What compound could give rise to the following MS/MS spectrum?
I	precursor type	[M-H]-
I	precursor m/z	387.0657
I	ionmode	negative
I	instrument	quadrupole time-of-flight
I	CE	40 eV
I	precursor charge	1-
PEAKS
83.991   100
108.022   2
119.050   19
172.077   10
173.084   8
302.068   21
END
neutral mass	388.0727
precursor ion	C16H17F2N2O3S2-
fragments	119.050 C8H7O-; 83.991 C3H2NS-
formula	C16H18F2N2O3S2
rdbe	8
groups	sulfonamide, benzene ring, thiazole
smiles	O=S(=O)(NC1(c2nccs2)CCCC1)c1ccc(OCC(F)F)cc1
